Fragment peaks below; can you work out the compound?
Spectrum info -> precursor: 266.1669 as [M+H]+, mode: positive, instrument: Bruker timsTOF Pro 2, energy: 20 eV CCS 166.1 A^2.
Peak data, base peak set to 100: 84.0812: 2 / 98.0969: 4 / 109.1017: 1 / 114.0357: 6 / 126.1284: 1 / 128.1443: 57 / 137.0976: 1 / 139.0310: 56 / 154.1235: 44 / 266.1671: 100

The [M+H]+ assignment implies a neutral mass of 266.1669 - 1.0073 = 265.1596 Da.
At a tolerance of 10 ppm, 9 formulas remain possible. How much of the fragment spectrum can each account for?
C16H24ClN -0.4 ppm, 70%
C11H21F2N3O2 -2.1 ppm, 64%
C14H20FN3O +2.2 ppm, 100%
C12H25FNO2P -4.0 ppm, 64%
C17H19N3 +6.5 ppm, 74%
m/z 154.1235 -> C9H16NO+ (from C14H20FN3O); no match within C17H19N3.
best_formula=C14H20FN3O ppm_error=+2.2 rdbe=6
Candidate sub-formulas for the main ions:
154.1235 C9H16NO+, loss of C5H5FN2
139.0310 C6H4FN2O+, loss of C8H17N
128.1443 C8H18N+, loss of C6H3FN2O
98.0969 C6H12N+, loss of C8H9FN2O
Structural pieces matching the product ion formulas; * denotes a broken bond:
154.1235 *C(=O)N1CCCC(CC)CC1
139.0310 *C(=O)Nc1ccncc1F
128.1443 *N1CCCC(CC)CC1
98.0969 *C1CCCN(*)CC1
Best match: CCC1CCCN(C(=O)Nc2ccncc2F)CC1 [C14H20FN3O]
